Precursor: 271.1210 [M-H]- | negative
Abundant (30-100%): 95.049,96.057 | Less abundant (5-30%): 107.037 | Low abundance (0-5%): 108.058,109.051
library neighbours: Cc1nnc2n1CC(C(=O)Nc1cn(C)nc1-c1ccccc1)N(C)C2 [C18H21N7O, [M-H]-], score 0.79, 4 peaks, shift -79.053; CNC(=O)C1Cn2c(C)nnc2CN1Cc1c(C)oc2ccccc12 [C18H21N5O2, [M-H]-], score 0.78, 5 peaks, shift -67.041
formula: C14H16N4O2
fragments: 108.058 C5H6N3-, 107.037 C4H3N4-, 96.057 C4H6N3-
smiles: Cc1n[nH]c(CN2Cc3ccccc3C(C(=O)O)C2)n1
instrument: Bruker timsTOF Pro 2
collision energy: 60 eV
ccs: 164.3
